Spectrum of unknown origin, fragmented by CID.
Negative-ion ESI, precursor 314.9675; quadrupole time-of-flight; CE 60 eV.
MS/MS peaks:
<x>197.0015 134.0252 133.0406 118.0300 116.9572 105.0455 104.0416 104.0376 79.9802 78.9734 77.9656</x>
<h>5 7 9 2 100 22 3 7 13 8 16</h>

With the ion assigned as [M-H]-, the free molecule has mass 314.9675 + 1.0073 = 315.9748.
Of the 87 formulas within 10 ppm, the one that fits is C11H9ClN2O3S2 (+1.5 ppm, RDBE 8).
Taking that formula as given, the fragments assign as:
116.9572 C4H2ClS-, loss of C7H6N2O3S
79.9802 H2NO2S-, loss of C11H6ClNOS
78.9734 HNO2S-, loss of C11H7ClNOS
77.9656 NO2S-, loss of C11H8ClNOS
Interpreted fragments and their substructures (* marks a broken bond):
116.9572 *c1sccc1Cl
79.9802 *S(N)(=O)=O
78.9734 *S(N)(=O)=O
77.9656 *S(N)(=O)=O
Compound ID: 3-chloro-N-(4-sulfamoylphenyl)thiophene-2-carboxamide; molecular formula C11H9ClN2O3S2; SMILES NS(=O)(=O)c1ccc(NC(=O)c2sccc2Cl)cc1
